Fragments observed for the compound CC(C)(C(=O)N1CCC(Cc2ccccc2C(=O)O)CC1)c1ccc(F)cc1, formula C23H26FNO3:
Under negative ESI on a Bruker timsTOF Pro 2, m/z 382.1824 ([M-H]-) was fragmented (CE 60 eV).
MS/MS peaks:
S (30-100%): 91.055 / 95.030 / 117.071 / 145.103 | M (5-30%): 107.037 / 115.055 / 143.086 / 150.092 / 162.035 / 197.026
